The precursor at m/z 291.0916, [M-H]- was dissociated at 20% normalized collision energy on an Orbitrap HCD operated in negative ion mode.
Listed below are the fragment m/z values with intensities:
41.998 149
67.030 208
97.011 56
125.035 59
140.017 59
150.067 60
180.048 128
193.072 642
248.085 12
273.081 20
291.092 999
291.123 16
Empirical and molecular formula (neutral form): C13H16N4O2S. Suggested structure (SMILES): Cc1csc(C(=O)NC(C)(Cn2cccn2)C(N)=O)c1.
